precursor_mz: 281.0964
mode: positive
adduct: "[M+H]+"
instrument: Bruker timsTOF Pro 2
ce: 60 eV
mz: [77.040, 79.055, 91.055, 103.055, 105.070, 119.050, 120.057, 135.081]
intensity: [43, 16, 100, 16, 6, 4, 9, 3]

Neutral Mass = 280.0882
Formula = C13H16N2O3S
Diagnostic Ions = 77.040 = phenyl
Groups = methoxy, benzene ring, imidazole
Smiles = COc1cc(S(=O)(=O)n2cnc(C)c2)c(C)cc1C
